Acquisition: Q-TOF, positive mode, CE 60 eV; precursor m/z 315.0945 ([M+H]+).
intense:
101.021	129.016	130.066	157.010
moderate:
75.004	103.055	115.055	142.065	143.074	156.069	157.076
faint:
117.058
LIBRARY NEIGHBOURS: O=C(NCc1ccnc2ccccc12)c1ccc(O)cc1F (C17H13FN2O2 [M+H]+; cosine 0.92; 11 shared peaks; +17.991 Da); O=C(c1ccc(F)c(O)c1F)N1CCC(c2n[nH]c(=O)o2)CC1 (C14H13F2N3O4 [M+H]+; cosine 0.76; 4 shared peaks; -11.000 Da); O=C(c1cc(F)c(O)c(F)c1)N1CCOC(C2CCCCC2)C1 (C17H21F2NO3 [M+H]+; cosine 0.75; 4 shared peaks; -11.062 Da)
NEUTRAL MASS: 314.0867
FORMULA: C17H12F2N2O2
NAME: 3,5-difluoro-4-hydroxy-N-[(quinolin-4-yl)methyl]benzamide
SMILES: c1ccc2nccc(CNC(=O)c3cc(F)c(O)c(F)c3)c2c1
